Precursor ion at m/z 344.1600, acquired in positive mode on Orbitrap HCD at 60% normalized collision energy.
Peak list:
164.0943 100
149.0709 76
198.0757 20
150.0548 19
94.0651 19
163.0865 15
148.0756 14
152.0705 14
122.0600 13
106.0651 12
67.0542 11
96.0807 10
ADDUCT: [M+H]+
FORMULA: C18H21N3O4
SMILES: CN1CCOc2ccc(NC(=O)c3coc(C4CCOCC4)n3)cc21
